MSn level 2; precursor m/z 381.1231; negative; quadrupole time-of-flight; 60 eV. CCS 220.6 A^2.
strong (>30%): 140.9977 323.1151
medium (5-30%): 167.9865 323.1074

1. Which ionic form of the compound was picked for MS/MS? [M-H]-
2. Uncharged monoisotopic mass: 382.1295
3. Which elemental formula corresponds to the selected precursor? C18H22ClN2O5-
4. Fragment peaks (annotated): 323.1151 C16H20ClN2O3-; 167.9865 C7H3ClNO2-
5. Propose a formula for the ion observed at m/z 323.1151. C16H20ClN2O3-
6. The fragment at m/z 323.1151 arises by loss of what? C2H2O2
7. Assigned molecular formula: C18H23ClN2O5
8. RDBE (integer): 8
9. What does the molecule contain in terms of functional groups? carboxylic acid, amide, tertiary amine, benzene ring, morpholine, aryl chloride
10. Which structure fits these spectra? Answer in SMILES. O=C(O)COc1ccc(NC(=O)C2COCCN2C2CCCC2)cc1Cl
11. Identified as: 2-[2-chloro-4-(4-cyclopentylmorpholine-3-amido)phenoxy]acetic acid
